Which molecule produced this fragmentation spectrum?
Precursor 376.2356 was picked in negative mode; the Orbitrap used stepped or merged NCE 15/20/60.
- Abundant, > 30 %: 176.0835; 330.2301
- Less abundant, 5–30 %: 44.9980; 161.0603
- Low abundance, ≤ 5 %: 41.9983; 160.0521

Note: [M+HCOO]- assumed; M = 376.2356 - 44.9982 = 331.2374 Da.
Accurate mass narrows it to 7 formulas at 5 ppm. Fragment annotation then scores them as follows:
C18H29N5O +0.6 ppm, 100%
C18H37NS2 +2.0 ppm, 72%
C15H30FN5O2 -2.9 ppm, 72%
C17H33NO5 +4.6 ppm, 72%
Looks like C18H29N5O is the answer: fragments fit, +0.6 ppm, RDBE 7.
Fragment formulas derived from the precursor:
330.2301 C18H28N5O-, loss of formic acid from the adduct (CH2O2)
176.0835 C9H10N3O-, loss of C10H20N2O2
160.0521 C8H6N3O-, loss of C11H24N2O2
41.9983 CNO-, loss of C18H30N4O2; cyanate
Observed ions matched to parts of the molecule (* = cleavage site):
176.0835 *C(=O)Nc1cnc(C(C)(C)C)nc1
Taken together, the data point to O=C(Nc1cnc(C(C)(C)C)nc1)N1CCCC(N2CCCC2)C1 (C18H29N5O).
